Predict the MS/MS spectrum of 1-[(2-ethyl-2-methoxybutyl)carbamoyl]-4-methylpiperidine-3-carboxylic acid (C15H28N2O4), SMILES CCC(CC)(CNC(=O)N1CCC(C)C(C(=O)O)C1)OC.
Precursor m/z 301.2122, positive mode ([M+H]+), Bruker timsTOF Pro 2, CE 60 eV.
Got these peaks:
142.0860  0.03 "C7H12NO2+", 126.0917  0.06 "C7H12NO+", 100.1122  0.02 "C6H14N+", 98.0969  1.00 "C6H12N+", 96.0811  0.04 "C6H10N+", 83.0730  0.03 "C5H9N+", 82.0659  0.03 "C5H8N+", 81.0705  0.10 "C6H9+", 79.0550  0.07 "C6H7+", 77.0395  0.02 "C6H5+"
74.0243  0.02, 70.0658  0.06 "C4H8N+", 69.0705  0.09 "C5H9+", 69.0581  0.03 "C4H7N+", 68.0499  0.05 "C4H6N+"
Ion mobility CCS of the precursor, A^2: 169.2
